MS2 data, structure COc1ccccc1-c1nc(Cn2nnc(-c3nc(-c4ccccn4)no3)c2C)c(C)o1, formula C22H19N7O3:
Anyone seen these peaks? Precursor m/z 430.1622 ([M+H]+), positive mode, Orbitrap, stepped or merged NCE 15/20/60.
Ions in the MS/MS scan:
43.0179|0.04
107.0491|0.20 C7H7O+
134.0600|0.39
160.0758|0.04 C10H10NO+
202.0864|1.00 C12H12NO2+
430.1631|0.05 C22H20N7O3+
